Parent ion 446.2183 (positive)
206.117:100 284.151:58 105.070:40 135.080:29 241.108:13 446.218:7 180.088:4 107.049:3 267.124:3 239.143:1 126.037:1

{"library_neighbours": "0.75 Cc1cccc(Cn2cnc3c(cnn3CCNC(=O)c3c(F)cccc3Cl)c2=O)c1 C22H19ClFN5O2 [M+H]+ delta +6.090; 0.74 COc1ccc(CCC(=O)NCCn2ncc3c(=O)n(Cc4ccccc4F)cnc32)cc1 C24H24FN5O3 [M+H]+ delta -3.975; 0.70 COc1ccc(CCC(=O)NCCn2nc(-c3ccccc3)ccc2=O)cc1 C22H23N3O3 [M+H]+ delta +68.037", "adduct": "[M+H]+", "candidate_formulas": "C25H27N5O3 (-0.8 ppm), C17H29ClFN9O2 (-1.5 ppm), C23H26F3N5O (+4.7 ppm), C24H32ClN3O3 (-4.9 ppm); 62 CHNOPSFCl formulas within 5 ppm", "formula": "C25H27N5O3", "smiles": "CCOc1ccc(CC(=O)NCCn2ncc3c(=O)n(Cc4ccccc4C)cnc32)cc1", "instrument": "Orbitrap ID-X", "collision_energy": "30% (normalized)"}
